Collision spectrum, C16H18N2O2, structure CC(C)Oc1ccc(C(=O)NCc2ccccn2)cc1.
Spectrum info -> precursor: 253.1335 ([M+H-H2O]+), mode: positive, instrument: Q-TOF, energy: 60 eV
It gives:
65.0386:612 92.0494:999 93.0580:60 132.0916:34 154.0656:48 183.0689:43
